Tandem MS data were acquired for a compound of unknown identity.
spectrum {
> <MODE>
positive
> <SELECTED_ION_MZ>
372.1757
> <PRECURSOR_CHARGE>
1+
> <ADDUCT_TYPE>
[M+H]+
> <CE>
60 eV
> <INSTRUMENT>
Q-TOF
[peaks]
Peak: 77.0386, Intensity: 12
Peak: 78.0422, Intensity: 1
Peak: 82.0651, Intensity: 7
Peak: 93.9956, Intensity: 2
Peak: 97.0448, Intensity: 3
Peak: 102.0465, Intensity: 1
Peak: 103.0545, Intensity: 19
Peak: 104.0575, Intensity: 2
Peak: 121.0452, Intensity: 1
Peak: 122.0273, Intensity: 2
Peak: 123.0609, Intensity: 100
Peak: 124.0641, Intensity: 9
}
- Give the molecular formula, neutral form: C17H26FN3O3S
- Which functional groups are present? amide, sulfonamide, benzene ring, piperidine, aryl fluoride
- Resolved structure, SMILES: CCN(C)S(=O)(=O)N1CCC(C(=O)NCc2ccc(C)c(F)c2)CC1
- Molecule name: 1-[ethyl(methyl)sulfamoyl]-N-[(3-fluoro-4-methylphenyl)methyl]piperidine-4-carboxamide
